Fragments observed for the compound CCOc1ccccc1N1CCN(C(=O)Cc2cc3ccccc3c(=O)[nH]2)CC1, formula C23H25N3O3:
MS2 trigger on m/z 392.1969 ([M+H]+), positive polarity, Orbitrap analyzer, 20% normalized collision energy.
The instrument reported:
m/z 207.1493  1000 "C12H19N2O+"; 392.1966  530 "C23H26N3O3+"; 186.0550  186 "C11H8NO2+"; 255.1129  83 "C15H15N2O2+"; 158.0600  33 "C10H8NO+"; 164.1069  28 "C10H14NO+"; 229.0974  28 "C13H13N2O2+".
